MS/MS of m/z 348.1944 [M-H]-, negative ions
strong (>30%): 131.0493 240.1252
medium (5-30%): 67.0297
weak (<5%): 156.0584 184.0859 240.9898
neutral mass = 349.2015
candidate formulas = C19H23N7 (+0.5 ppm), C11H27N9O2S (+2.4 ppm), C18H27N3O4 (+4.4 ppm), C16H29F2N3OS (+5.0 ppm), C13H25F2N7O2 (-6.0 ppm); 32 CHNOPSFCl formulas within 10 ppm
formula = C19H23N7
smiles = Cc1cc(CNc2nc3ccccc3n2CCCn2ccnc2)n(C)n1
name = N-[(1,3-dimethyl-1H-pyrazol-5-yl)methyl]-1-[3-(1H-imidazol-1-yl)propyl]-1H-1,3-benzodiazol-2-amine
instrument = Bruker timsTOF Pro 2
collision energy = 40 eV
ccs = 199.0
